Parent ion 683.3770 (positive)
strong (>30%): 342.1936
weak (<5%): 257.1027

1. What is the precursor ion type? [2M+H]+
2. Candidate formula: C18H23N5O2
3. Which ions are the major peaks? 342.1936 C18H24N5O2+
4. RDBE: 10
5. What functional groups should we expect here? amide, lactam, benzene ring
6. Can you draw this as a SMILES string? Cc1ccc(-c2nnc(NC(=O)C3CC(=O)N(CC(C)C)C3)[nH]2)cc1
7. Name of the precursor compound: N-[5-(4-methylphenyl)-4H-1,2,4-triazol-3-yl]-1-(2-methylpropyl)-5-oxopyrrolidine-3-carboxamide
8. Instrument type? Bruker timsTOF Pro 2
9. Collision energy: 20 eV
10. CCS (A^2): 270.3
